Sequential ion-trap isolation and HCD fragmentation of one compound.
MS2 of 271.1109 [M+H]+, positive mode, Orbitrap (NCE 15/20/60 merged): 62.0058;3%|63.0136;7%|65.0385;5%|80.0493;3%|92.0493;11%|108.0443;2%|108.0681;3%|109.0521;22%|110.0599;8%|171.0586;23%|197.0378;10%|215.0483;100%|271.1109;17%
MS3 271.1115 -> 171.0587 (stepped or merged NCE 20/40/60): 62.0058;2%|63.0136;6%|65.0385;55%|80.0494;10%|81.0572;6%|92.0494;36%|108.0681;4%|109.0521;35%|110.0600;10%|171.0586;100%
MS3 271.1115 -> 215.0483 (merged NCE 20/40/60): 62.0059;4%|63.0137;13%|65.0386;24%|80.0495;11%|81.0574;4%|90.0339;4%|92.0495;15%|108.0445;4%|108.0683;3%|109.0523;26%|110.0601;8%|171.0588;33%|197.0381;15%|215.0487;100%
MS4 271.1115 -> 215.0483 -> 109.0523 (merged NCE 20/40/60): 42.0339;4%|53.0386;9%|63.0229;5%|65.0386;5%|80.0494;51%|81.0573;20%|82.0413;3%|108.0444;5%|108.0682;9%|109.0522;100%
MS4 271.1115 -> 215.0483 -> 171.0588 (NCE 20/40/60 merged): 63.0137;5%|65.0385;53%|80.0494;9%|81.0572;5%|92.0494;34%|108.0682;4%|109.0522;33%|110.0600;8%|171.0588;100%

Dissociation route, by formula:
C12H19N2O3S+ -(C5H8O2)-> C7H11N2OS+
C12H19N2O3S+ -(C4H8)-> C8H11N2O3S+ -(C2H4NO2S)-> C6H7NO+
C12H19N2O3S+ -(C4H8)-> C8H11N2O3S+ -(CO2)-> C7H11N2OS+
- So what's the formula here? C12H18N2O3S
- Annotated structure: O=C(Nc1cccc(S(C)(=N)=O)c1)OC(C)(C)C
